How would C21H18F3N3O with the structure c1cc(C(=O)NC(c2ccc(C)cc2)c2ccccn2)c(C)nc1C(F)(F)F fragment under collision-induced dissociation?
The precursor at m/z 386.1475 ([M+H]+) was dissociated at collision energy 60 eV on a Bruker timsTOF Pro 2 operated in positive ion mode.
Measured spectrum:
intense [over 30%]: 167.0735 [C12H9N+]. moderate [5 to 30%]: 181.0888 [C13H11N+] / 182.0967 [C13H12N+]. faint [up to 5%]: 166.0660 / 180.0811 [C13H10N+].
CCS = 196.8
